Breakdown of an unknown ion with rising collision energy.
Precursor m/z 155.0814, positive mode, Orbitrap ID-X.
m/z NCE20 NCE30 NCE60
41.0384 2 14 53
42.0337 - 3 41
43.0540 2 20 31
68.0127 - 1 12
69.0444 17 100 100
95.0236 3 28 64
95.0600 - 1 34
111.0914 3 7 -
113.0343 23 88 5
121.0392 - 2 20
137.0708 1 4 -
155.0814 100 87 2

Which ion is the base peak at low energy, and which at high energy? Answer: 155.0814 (C7H11N2O2+) and 69.0444 (C3H5N2+), respectively.
- Adduct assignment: [M+H]+
- Note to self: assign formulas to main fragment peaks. 121.0392 C6H5N2O+; 113.0343 C4H5N2O2+; 95.0600 C5H7N2+; 95.0236 C4H3N2O+; 69.0444 C3H5N2+; 43.0540 C3H7+; 41.0384 C3H5+
- Elemental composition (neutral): C7H10N2O2
- Structural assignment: CC(C)c1[nH]ncc1C(=O)O
